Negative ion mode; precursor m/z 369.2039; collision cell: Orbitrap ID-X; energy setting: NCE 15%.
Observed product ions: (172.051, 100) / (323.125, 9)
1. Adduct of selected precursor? [M-H]-
2. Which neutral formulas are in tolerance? C14H27ClN10 (+0.8 ppm), C17H36FO3PS (+1.3 ppm), C19H26N6O2 (-1.5 ppm), C16H35O7P (-2.3 ppm), C17H35ClO6 (-2.8 ppm); 28 CHNOPSFCl formulas within 5 ppm
3. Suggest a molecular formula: C19H26N6O2
4. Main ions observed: 172.051 C9H6N3O-
5. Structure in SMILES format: CCN1CCN(C2CCN(C(=O)Nc3ccc(C)c4cn[nH]c34)CC2)C1=O
